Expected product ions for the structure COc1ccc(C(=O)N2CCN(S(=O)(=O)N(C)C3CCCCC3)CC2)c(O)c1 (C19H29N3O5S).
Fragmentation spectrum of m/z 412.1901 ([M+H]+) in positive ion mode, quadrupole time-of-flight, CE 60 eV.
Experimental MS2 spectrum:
M/Z	Relative intensity	ion
151.0401	1.00	C8H7O3+
87.0922	0.18	C4H11N2+
95.0500	0.18	C6H7O+
108.0215	0.07
123.0449	0.05	C7H7O2+
149.0385	0.03
